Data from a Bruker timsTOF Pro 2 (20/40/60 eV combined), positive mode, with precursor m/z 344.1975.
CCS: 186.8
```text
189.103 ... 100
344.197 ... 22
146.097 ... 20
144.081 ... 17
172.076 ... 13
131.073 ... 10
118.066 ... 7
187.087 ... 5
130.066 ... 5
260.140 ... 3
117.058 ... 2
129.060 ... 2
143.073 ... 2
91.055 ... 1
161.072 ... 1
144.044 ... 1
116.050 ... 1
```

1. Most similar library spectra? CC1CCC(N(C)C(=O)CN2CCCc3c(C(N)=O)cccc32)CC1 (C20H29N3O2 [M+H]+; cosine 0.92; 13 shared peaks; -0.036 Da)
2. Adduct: [M+H]+
3. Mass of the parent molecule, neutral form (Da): 343.1896
4. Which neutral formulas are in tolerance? C12H31ClN5O2P (-0.5 ppm), C14H28F3N3OS (-0.9 ppm), C19H25N3O3 (+1.8 ppm), C9H23F2N9O3 (+3.0 ppm), C17H22FN7 (-5.4 ppm); 40 CHNOPSFCl formulas within 10 ppm
5. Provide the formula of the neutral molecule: C19H25N3O3
6. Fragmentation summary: 189.103 C11H13N2O+; 187.087 C11H11N2O+; 172.076 C11H10NO+; 146.097 C10H12N+; 144.081 C10H10N+; 131.073 C9H9N+; 130.066 C9H8N+; 118.066 C8H8N+
7. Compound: 1-[2-(3-cyclopropylmorpholin-4-yl)-2-oxoethyl]-1,2,3,4-tetrahydroquinoline-5-carboxamide
8. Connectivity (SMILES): NC(=O)c1cccc2c1CCCN2CC(=O)N1CCOCC1C1CC1
